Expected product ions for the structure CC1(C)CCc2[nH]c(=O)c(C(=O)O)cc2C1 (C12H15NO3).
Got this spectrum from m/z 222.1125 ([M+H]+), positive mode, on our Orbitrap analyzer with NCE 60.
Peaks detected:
tall (>30%): 120.045 [C7H6NO+], 222.113 [C12H16NO3+]
medium (5-30%): 79.054, 91.054, 93.070, 105.070, 106.065 [C7H8N+], 107.086, 118.065 [C8H8N+], 121.101, 131.086, 133.089 [C9H11N+], 134.060 [C8H8NO+], 148.040 [C8H6NO2+], 148.112 [C10H14N+], 166.050 [C8H8NO3+], 176.107 [C11H14NO+], 204.102 [C12H14NO2+]
short (<5%): 65.039, 92.050 [C6H6N+]
